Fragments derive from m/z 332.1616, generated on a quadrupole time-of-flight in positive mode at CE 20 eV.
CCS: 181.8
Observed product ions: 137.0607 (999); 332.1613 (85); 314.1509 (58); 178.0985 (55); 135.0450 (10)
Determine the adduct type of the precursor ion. [M+H]+
Which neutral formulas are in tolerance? C17H21N3O4 (+3.4 ppm), C17H21F4NO (-4.8 ppm), C12H27FNO6P (-5.1 ppm), C9H25N5O6S (+5.3 ppm), C10H18FN9O3 (+8.0 ppm); 44 CHNOPSFCl formulas within 10 ppm
Top-ranked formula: C17H21N3O4
Assigned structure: CC(C)c1occc1C(=O)N1CCC(n2cc(C(=O)O)cn2)CC1
Identity: 1-{1-[2-(propan-2-yl)furan-3-carbonyl]piperidin-4-yl}-1H-pyrazole-4-carboxylic acid
